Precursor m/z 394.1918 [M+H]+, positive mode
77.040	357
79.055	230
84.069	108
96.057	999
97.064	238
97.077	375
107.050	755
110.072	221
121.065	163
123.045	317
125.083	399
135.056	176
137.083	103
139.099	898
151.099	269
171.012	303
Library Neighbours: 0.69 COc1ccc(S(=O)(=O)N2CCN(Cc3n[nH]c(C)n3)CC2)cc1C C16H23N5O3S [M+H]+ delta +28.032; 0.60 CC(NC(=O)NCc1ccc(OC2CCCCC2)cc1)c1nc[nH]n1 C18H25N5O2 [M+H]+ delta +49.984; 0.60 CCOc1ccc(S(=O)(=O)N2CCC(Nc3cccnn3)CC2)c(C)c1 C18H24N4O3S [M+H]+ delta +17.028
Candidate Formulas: C15H28FN5O4S (-0.2 ppm), C13H30F3N5OS2 (+0.3 ppm), C18H27N5O3S (+2.7 ppm); 79 CHNOPSFCl formulas within 10 ppm
Formula: C18H27N5O3S
Fragments: 171.012 C7H7O3S+, 151.099 C7H11N4+, 139.099 C6H11N4+, 125.083 C5H9N4+, 107.050 C7H7O+, 97.077 C5H9N2+, 96.057 C4H6N3+, 77.040 C6H5+
Diagnostic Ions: 77.040 = phenyl
Smiles: Cc1nc(CN2CCN(S(=O)(=O)c3ccc(OC(C)C)c(C)c3)CC2)n[nH]1
Instrument: Bruker timsTOF Pro 2
Collision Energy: 60 eV
Ccs: 203.7
